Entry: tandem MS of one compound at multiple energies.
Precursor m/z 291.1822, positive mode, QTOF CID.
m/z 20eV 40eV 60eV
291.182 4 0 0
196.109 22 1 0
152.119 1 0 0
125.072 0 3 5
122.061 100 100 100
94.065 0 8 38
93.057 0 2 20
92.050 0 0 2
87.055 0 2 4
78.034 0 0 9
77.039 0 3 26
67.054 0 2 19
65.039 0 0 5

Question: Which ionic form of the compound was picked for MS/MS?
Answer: [M+H]+
Question: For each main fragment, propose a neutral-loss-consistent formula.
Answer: 196.109 C9H14N3O2+; 122.061 C7H8NO+; 94.065 C6H8N+; 93.057 C6H7N+; 77.039 C6H5+; 67.054 C5H7+
Question: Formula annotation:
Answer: C15H22N4O2
Question: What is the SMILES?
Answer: Cc1ccn(C)c1C(=O)N1CCC(N2CCNC2=O)CC1
